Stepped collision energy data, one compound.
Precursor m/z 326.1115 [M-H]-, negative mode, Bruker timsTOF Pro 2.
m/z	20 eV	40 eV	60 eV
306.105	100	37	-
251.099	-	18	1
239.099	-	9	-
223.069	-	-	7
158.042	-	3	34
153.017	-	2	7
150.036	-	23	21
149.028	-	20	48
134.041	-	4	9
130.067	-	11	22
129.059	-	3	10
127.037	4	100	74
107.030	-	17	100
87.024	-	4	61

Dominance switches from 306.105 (C18H13FN3O-) to 107.030 (C7H4F-) across the collision energy range.
1. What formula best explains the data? C18H15F2N3O
2. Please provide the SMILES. Cc1ccccc1-n1nccc1NC(=O)Cc1ccc(F)cc1F
